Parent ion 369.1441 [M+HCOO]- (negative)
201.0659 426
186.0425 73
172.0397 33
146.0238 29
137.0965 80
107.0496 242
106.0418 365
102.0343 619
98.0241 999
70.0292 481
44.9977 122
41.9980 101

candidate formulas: C12H17FN8O2 (+0.1 ppm), C14H20F4N2O2 (-0.6 ppm), C11H21F5N2O3 (-4.1 ppm), C16H30Cl2S (+4.2 ppm), C19H20N2O3 (-4.6 ppm); 24 CHNOPSFCl formulas within 5 ppm
formula: C19H20N2O3
fragments: 102.0343 C7H4N-; 98.0241 C4H4NO2-; 70.0292 C3H4NO-
smiles: COc1ccc(CC(C)(O)CNC(=O)c2cccc(C#N)c2)cc1
instrument: Orbitrap ID-X
collision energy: NCE 60
